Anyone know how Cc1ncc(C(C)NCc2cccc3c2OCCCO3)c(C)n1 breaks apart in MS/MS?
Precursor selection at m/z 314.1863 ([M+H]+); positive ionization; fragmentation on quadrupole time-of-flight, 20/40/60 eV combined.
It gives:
+++, >30%: [135.092 [C8H11N2+]	163.076 [C10H11O2+]]
++, 5-30%: [77.039 [C6H5+]	135.045 [C8H7O2+]	314.187 [C18H24N3O2+]]
+, <5%: [94.066 [C6H8N+]	107.050 [C7H7O+]	117.070 [C9H9+]	137.108 [C8H13N2+]	178.087 [C10H12NO2+]]
